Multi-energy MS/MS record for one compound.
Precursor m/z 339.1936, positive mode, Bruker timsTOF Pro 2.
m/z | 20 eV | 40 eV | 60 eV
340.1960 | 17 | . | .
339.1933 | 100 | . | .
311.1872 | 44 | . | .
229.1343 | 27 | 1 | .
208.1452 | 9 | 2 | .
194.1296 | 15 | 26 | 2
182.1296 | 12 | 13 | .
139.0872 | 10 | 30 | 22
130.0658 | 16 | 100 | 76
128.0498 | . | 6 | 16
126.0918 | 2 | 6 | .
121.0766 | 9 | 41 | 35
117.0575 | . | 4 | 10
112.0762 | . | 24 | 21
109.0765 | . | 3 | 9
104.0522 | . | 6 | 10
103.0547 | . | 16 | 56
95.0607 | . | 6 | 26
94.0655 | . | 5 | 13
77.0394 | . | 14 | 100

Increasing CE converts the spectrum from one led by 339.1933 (C18H23N6O+) to one led by 77.0394 (C6H5+).
{"adduct": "[M+H]+", "formula": "C18H22N6O", "smiles": "Cc1cnn(CC2CN(Cc3cn(-c4ccccc4)nn3)CCO2)c1"}
